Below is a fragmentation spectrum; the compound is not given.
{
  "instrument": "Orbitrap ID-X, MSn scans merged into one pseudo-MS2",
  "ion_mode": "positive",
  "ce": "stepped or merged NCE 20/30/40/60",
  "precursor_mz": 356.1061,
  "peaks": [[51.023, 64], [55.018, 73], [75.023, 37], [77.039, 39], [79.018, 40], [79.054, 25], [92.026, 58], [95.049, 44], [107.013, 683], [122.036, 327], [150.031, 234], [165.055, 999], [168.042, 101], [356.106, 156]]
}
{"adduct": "[M+H]+", "formula": "C18H17N3O3S", "groups": "amide, methoxy, benzene ring", "smiles": "COc1cccc(OC)c1C(=O)Nc1nnc(-c2ccccc2C)s1"}
